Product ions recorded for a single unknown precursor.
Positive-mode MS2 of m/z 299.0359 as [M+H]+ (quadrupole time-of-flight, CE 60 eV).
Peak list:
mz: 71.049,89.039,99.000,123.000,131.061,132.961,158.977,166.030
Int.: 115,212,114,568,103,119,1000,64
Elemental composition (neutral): C13H12Cl2N2O2
Functional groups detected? benzene ring, aryl chloride
Structural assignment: Clc1cccc(Cl)c1Cc1noc(C2CCCO2)n1
